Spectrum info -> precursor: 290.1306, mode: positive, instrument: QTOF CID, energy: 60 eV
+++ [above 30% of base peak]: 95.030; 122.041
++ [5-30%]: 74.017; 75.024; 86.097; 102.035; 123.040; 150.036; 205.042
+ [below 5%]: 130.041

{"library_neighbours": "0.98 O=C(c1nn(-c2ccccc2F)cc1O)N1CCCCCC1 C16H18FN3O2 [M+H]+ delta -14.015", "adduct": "[M+H]+", "neutral_mass": "289.1227", "candidate_formulas": "C16H20NO2P (+0.5 ppm), C15H16FN3O2 (+2.3 ppm), C14H21ClFNO2 (-4.0 ppm), C9H18F3N3O4 (-5.6 ppm); 25 CHNOPSFCl formulas within 10 ppm", "formula": "C15H16FN3O2", "fragments": "205.042 C10H6FN2O2+, 95.030 C6H4F+, 86.097 C5H12N+", "rdbe": "9", "groups": "amide; benzene ring; piperidine; pyrazole; aryl fluoride", "smiles": "O=C(c1nn(-c2ccccc2F)cc1O)N1CCCCC1"}
